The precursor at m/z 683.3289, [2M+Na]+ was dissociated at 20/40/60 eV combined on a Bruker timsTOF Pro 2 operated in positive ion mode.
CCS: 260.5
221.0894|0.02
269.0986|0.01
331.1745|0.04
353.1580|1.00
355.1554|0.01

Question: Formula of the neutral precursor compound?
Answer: C17H22N4O3
